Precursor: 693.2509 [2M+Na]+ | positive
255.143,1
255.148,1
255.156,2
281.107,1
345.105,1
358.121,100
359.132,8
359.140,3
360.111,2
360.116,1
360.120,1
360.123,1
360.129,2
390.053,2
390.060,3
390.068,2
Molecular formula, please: C16H21N3O3S. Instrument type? Bruker timsTOF Pro 2. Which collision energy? 40 eV. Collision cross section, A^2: 247.9.
